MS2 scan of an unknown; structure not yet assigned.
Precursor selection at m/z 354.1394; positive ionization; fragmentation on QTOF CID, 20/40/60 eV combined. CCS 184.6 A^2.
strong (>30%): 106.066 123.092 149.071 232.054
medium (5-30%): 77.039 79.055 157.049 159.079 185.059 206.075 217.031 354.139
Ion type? [M+H]+. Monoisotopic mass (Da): 353.1310. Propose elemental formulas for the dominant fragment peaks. 232.054 C11H10N3OS+; 185.059 C10H7N3O+; 149.071 C8H9N2O+; 123.092 C7H11N2+; 106.066 C7H8N+. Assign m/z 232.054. C11H10N3OS+. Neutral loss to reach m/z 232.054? C7H10N2. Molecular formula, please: C18H19N5OS. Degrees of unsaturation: 12. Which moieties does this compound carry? urea; thioether; benzene ring; pyridine; pyrazole. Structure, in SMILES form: CSc1cnn(-c2ccccc2)c1NC(=O)NCc1cccc(C)n1.
